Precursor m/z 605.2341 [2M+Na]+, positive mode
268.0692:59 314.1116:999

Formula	C14H17N3O4
Name	ethyl 5-(5-ethyl-3-methylfuran-2-amido)-1H-pyrazole-3-carboxylate
Smiles	CCOC(=O)c1cc(NC(=O)c2oc(CC)cc2C)[nH]n1
Instrument	Bruker timsTOF Pro 2
Collision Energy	40 eV
Ccs	266.8
